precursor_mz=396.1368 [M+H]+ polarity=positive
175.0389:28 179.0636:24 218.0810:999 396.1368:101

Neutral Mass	395.1304
Candidate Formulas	C14H24ClFN5O3P (+1.5 ppm), C21H21N3O3S (-2.1 ppm), C12H20F2N7O4P (+3.2 ppm), C21H18F5NO (-3.4 ppm), C18H23Cl2N5O (+3.9 ppm); 69 CHNOPSFCl formulas within 5 ppm
Formula	C21H21N3O3S
Fragments	218.0810 C12H12NO3+
Smiles	COc1cccc2cc(C(=O)NCCn3nc(C)c(-c4ccsc4)c3C)oc12
Instrument	Orbitrap ID-X
Collision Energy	30% (normalized)
